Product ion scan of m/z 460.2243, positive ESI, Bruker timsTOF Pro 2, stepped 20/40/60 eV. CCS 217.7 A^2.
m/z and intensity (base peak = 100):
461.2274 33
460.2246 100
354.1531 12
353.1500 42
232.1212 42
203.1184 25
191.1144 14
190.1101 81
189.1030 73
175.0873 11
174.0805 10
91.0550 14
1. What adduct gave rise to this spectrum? [M+H]+
2. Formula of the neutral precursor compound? C27H29N3O4
3. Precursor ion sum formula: C27H30N3O4+
4. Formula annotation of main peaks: 232.1212 C13H16N2O2+, 190.1101 C11H14N2O+, 189.1030 C11H13N2O+
5. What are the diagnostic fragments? 91.0550 = benzyl/tropylium
6. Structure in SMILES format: c1cccc(OCC(=O)N2CCN(c3ccccc3OC)CC2)c1C(=O)NCc1ccccc1
7. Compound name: N-benzyl-2-{2-[4-(2-methoxyphenyl)piperazin-1-yl]-2-oxoethoxy}benzamide
